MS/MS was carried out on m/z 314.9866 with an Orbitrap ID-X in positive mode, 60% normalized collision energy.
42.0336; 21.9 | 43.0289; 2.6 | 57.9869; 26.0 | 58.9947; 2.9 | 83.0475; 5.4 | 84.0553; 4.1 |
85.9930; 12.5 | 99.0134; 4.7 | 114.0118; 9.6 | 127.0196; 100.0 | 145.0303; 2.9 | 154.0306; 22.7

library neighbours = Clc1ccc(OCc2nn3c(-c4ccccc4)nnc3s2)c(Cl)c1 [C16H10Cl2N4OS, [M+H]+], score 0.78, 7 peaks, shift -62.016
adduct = [M+H]+
neutral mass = 313.9796
formula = C11H8Cl2N4OS
fragments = 154.0306 C5H6N4S+
groups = benzene ring, aryl chloride
smiles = Cc1nnc2sc(COc3ccc(Cl)cc3Cl)nn12
